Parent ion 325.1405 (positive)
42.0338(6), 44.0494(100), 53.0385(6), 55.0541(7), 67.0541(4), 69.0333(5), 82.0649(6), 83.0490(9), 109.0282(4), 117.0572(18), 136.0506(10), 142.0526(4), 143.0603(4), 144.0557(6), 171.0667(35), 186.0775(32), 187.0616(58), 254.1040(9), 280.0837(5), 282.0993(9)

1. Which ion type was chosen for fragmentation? [M+H]+
2. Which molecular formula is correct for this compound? C16H16N6O2
3. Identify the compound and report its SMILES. c1cnn(-c2cc(-c3noc(C45CNCC4COC5)n3)ccn2)c1
4. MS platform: Orbitrap ID-X
5. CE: NCE 60
